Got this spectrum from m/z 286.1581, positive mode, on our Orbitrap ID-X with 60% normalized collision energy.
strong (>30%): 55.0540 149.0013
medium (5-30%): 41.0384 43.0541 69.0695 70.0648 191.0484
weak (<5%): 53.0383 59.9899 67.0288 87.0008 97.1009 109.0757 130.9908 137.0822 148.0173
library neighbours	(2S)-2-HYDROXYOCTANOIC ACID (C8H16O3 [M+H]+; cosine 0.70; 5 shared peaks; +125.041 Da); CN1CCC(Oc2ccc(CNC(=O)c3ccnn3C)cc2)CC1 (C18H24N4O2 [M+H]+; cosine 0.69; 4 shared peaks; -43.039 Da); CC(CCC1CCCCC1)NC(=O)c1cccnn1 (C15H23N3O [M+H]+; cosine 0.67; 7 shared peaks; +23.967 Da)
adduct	[M+H]+
candidate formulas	C12H25ClFNO3 (+0.4 ppm), C13H23N3O2S (-1.0 ppm), C13H20F5N (-2.7 ppm), C21H19N (-3.2 ppm); 10 CHNOPSFCl formulas within 5 ppm
formula	C13H23N3O2S
smiles	CC(C)n1cnc(S(=O)(=O)NC2CCCC2(C)C)c1
